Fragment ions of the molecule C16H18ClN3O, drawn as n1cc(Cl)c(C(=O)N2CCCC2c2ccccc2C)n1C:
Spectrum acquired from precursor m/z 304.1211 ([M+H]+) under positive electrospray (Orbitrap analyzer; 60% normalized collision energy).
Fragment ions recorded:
145.1007, 19 = C11H13+; 143.0002, 100 = C5H4ClN2O+; 130.0773, 12 = C10H10+; 119.0487, 5; 117.0694, 10 = C9H9+; 117.0209, 4 = C4H6ClN2+
105.0695, 22 = C8H9+; 91.0538, 6 = C7H7+
